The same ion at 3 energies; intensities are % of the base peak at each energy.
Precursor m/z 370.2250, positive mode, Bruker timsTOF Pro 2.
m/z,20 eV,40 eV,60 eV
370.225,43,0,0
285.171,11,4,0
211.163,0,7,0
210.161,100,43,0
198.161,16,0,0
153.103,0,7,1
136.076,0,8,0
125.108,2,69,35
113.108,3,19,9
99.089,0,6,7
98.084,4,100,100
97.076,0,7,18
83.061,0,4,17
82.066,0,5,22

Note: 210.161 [C11H20N3O+] is the top peak at low CE, replaced by 98.084 [C5H10N2+] once the energy is high.
Question: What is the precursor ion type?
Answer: [M+H]+
Question: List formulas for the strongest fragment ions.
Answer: 285.171 C16H21N4O+; 210.161 C11H20N3O+; 198.161 C10H20N3O+; 125.108 C7H13N2+; 113.108 C6H13N2+; 98.084 C5H10N2+; 97.076 C5H9N2+; 83.061 C4H7N2+
Question: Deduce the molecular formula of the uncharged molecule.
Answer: C20H27N5O2
Question: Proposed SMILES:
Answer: C1CC1NC(=O)C(C)N1CCN(CCc2nc(-c3ccccc3)no2)CC1
